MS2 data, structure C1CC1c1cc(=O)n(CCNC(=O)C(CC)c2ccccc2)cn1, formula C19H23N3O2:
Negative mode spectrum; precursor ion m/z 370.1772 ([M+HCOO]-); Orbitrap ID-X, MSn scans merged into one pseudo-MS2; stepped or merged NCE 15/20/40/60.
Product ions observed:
41.9984 | 3 <CNO->; 44.9976 | 89; 65.0396 | 13; 94.0173 | 2 <C4H2N2O->; 135.0563 | 100 <C7H7N2O->; 324.1717 | 28 <C19H22N3O2->
